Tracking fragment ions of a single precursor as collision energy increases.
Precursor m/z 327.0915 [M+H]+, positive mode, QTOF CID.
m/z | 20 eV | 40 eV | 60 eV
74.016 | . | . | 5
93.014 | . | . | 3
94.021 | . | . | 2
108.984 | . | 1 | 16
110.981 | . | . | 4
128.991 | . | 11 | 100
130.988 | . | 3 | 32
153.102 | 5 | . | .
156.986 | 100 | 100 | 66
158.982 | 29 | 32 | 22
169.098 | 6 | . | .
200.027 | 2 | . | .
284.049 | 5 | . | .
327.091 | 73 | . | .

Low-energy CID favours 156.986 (C7H3ClFO+), whereas high-energy CID favours 128.991 (C6H3ClF+).
formula: C15H16ClFN2O3
smiles: O=C1OCCC1N1CCN(C(=O)c2ccc(F)cc2Cl)CC1
